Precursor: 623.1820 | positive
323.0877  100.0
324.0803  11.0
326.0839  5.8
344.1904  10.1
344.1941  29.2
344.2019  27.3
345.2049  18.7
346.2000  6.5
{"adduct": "[2M+Na]+", "formula": "C13H20N2O2S2", "instrument": "Bruker timsTOF Pro 2", "collision_energy": "40 eV", "ccs": "251.2"}
